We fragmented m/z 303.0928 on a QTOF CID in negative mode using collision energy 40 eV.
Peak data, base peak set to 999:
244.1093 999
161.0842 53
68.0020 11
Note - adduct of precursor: [M-H]-. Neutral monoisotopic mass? 304.0994. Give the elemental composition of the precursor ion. C14H15N4O2S-. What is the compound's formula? C14H16N4O2S. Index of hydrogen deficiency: 9. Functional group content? methoxy; urea; benzene ring; pyrrolidine. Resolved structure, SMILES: c1(NC(=O)N2CCCC2c2cccc(OC)c2)nncs1.
